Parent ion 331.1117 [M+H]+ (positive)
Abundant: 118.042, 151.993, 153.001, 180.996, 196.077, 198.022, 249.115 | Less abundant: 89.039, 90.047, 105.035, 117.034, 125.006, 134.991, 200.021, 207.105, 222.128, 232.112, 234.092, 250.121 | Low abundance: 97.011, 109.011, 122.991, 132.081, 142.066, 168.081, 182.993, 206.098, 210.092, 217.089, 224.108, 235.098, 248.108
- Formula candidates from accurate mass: C12H21F2O6P (+0.1 ppm), C17H18N2O3S (+1.8 ppm), C14H16F6O2 (-3.1 ppm), C22H15FO2 (-3.6 ppm), C11H18ClF3N4O2 (-7.9 ppm); 74 CHNOPSFCl formulas within 10 ppm
- Write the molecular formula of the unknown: C17H18N2O3S
- Diagnostic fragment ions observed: 105.035 = benzoyl
- Which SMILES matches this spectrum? Cc1ccc(S(N)(=O)=O)c(C(=O)N2CCc3c(C)cccc32)c1
- Which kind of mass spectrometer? Bruker timsTOF Pro 2
- Energy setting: 40 eV
- CCS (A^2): 180.2
